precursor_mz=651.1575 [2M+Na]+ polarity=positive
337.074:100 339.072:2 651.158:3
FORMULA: C15H14N4O2S
INSTRUMENT: Bruker timsTOF Pro 2
COLLISION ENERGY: 20 eV
CCS: 245.6
